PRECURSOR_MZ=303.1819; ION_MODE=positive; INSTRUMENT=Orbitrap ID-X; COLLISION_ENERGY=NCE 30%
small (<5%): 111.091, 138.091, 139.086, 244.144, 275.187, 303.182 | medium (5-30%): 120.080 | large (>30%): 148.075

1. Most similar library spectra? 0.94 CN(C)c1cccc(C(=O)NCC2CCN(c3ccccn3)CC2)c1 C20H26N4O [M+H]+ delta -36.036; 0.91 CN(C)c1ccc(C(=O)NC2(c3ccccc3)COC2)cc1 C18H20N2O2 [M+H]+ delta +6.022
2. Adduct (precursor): [M+H]+
3. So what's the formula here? C16H22N4O2
4. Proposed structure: CN(C)c1cccc(C(=O)N2CC(N3CCNC(=O)C3)C2)c1
